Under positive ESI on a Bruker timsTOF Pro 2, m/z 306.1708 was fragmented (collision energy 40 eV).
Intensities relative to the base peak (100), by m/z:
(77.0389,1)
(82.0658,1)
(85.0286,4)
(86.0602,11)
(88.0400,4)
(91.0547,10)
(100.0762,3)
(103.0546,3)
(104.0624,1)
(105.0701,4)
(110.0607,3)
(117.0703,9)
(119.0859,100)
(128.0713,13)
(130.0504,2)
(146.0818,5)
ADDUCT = [M+H]+
FORMULA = C17H23NO4
SMILES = Cc1ccccc1C(C)CC(=O)N1CCOC(CC(=O)O)C1
NAME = 2-{4-[3-(2-methylphenyl)butanoyl]morpholin-2-yl}acetic acid
